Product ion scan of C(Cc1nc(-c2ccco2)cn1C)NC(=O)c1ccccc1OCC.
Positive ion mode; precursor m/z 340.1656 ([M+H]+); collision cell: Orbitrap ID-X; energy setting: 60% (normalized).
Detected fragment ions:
Minor [below 5%] at m/z 65.0383,77.0382,95.0487,122.0597.
Intermediate [5-30%] at m/z 55.0175,91.0539,93.0695,94.0647,103.0538,131.0488,146.0836,147.0914,149.0595.
Dominant [above 30% of base peak] at m/z 121.0281,121.0644,175.0865.
